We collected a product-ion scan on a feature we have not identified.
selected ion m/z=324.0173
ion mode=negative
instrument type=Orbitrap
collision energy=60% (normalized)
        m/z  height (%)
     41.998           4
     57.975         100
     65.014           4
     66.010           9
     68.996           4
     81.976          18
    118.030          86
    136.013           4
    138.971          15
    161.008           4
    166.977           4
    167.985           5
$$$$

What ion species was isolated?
[M-H]-
Neutral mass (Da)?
325.0245
Deduce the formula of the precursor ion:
C12H5F3N5OS-
Annotate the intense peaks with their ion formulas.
118.030 C7H4NO-, 68.996 CF3-
m/z 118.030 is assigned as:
C7H4NO-
What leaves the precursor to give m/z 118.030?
C5HF3N4S
Which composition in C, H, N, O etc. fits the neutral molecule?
C12H6F3N5OS
Count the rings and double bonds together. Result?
11
What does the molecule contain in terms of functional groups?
benzene ring; trifluoromethyl
Predicted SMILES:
FC(F)(F)c1nnc2sc(Cc3noc4ccccc34)nn12
Compound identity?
3-{[3-(trifluoromethyl)[1,2,4]triazolo[3,4-b][1,3,4]thiadiazol-6-yl]methyl}-1,2-benzisoxazole
